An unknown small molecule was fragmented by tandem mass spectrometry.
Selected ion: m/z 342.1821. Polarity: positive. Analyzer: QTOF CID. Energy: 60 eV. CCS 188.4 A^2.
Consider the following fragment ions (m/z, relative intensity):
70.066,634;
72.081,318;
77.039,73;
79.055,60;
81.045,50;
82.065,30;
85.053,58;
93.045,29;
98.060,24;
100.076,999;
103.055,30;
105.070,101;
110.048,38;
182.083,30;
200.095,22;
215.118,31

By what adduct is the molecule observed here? [M+H]+. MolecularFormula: C19H23N3O3. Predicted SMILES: Cc1cccc(Oc2ncccc2NC(=O)C2CN(C)CCO2)c1C.
